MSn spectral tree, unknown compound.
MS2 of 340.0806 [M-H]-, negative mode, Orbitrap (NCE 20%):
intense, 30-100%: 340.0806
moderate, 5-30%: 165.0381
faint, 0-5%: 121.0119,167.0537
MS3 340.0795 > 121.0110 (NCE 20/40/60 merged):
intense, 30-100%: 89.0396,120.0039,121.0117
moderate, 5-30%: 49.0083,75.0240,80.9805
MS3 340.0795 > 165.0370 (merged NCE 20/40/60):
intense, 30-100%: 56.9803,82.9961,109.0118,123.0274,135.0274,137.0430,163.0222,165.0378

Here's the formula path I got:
C14H18N3O3S2- -(C7H13N3O3S)-> C7H5S-
C14H18N3O3S2- -(C5H9N3O2S)-> C9H9OS-
What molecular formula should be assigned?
C14H19N3O3S2
In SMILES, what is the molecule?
Cn1cc(S(=O)(=O)NCC2(c3cccs3)CCOCC2)cn1
